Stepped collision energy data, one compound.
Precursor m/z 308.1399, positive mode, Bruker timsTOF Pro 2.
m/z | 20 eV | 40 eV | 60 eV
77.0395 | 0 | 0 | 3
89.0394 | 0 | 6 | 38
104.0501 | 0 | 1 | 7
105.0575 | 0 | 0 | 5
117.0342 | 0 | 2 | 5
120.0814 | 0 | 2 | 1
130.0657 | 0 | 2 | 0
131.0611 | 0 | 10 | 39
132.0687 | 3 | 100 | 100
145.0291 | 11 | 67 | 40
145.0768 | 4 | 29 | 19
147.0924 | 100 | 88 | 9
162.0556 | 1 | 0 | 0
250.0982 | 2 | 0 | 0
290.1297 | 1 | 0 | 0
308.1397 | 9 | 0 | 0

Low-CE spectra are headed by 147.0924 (C9H11N2+); high-CE spectra are headed by 132.0687 (C8H8N2+).
{"adduct": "[M+H]+", "formula": "C18H17N3O2", "smiles": "Cc1ccnc(C(NC(=O)c2coc3ccccc23)C2CC2)n1"}
